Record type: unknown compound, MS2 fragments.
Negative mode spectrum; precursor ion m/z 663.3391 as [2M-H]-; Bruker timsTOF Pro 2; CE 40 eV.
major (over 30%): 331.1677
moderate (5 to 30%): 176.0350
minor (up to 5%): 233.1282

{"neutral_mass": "332.1736", "precursor_ion": "C36H47N4O8-", "fragments": "331.1677 C18H23N2O4-, 233.1282 C13H17N2O2-, 176.0350 C9H6NO3-", "formula": "C18H24N2O4", "rdbe": "8", "groups": "carboxylic acid; urea; benzene ring; piperidine", "smiles": "O=C(O)c1cccc(CNC(=O)N2CCC(OC3CCC3)CC2)c1"}
